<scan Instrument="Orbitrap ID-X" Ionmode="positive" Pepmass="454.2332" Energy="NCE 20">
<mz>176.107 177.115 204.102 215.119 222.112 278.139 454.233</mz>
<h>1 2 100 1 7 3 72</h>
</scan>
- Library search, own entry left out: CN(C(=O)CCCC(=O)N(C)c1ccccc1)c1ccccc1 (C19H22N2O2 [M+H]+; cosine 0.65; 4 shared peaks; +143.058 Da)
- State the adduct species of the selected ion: [M+H]+
- Which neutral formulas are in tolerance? C13H31F4N9O2S (+0.4 ppm), C28H36ClNS (+0.5 ppm), C25H31N3O5 (-1.0 ppm), C21H32F5N3S (+4.9 ppm); 63 CHNOPSFCl formulas within 5 ppm
- Which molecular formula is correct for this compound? C25H31N3O5
- Assign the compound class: Organoheterocyclic compounds > Azoles
- What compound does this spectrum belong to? Cenerimod
- Report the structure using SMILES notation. CCc1cc(-c2noc(-c3cc(OC)nc(C4CCCC4)c3)n2)cc(C)c1OCC(O)CO
